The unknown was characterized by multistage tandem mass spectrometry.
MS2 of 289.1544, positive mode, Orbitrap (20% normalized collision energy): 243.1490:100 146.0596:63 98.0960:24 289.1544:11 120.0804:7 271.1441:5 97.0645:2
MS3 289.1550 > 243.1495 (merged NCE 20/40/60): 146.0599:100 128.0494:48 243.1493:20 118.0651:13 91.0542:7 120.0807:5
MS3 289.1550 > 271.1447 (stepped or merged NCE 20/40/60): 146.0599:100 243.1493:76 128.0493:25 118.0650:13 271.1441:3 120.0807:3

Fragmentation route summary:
C16H21N2O3+ -(CH2O2)-> C15H19N2O+
C16H21N2O3+ -(H2O)-> C16H19N2O2+
What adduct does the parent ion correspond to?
[M+H]+
Empirical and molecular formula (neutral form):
C16H20N2O3
Inferred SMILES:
O=C(NC1(C(=O)O)CCCCC1)N1CCc2ccccc21
